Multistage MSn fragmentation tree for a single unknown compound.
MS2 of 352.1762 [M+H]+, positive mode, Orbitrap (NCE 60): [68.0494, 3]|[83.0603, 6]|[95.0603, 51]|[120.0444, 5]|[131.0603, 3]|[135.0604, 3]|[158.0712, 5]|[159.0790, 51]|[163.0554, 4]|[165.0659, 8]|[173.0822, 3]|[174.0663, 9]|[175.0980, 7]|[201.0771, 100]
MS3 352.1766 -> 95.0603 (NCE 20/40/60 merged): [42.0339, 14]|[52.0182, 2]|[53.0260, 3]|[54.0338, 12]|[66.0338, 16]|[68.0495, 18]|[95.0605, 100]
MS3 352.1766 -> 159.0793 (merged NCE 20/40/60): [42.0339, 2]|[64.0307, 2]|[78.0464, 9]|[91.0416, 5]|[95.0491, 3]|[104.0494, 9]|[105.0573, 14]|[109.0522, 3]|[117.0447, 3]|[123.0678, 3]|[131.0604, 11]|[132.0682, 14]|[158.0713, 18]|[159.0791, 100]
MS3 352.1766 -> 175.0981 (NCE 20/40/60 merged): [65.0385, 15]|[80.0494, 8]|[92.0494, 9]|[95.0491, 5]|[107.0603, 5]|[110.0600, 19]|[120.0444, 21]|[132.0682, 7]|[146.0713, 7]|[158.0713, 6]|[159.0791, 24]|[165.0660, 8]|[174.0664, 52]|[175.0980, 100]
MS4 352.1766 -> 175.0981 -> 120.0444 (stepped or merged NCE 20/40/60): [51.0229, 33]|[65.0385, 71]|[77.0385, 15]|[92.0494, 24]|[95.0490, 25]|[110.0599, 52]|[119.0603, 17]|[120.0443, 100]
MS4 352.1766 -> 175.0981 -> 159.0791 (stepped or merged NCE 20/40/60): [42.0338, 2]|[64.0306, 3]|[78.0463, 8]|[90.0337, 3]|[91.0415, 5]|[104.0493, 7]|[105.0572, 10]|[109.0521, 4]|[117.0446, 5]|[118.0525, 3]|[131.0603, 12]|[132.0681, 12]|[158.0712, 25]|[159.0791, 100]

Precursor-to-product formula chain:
C19H22N5O2+ -(C10H13N2O2)-> C9H9N3+
C19H22N5O2+ -(C10H11NO2)-> C9H11N4+ -(H2N)-> C9H9N3+
Question: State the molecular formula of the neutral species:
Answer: C19H21N5O2
Question: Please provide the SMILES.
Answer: COc1cccc(CCNC(=O)NCc2ccc(-n3ccnc3)nc2)c1
